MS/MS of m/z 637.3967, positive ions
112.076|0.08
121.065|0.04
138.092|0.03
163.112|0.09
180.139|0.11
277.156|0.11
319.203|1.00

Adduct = [2M+H]+
Formula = C18H26N2O3
Fragments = 319.203 C18H27N2O3+, 277.156 C15H21N2O3+, 180.139 C11H18NO+
Smiles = CCCOc1cccc(CCNC(=O)C2CC(C)CC(=O)N2)c1
Instrument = Bruker timsTOF Pro 2
Collision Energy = 20/40/60 eV combined
Ccs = 251.2
